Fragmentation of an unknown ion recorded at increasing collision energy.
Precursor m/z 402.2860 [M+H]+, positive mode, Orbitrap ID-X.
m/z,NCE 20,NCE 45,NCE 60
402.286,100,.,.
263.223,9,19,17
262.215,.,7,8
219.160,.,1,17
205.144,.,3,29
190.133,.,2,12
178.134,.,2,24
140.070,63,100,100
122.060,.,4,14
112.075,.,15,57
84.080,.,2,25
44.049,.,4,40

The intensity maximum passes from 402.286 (C22H36N5O2+) at low energy to 140.070 (C7H10NO2+) at high energy.
- What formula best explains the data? C22H35N5O2
- Write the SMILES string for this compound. Cc1cc(CN(CC(C)C)C(=O)C2CCN(C)C(=O)C2)nc(N2CCCCC2)n1
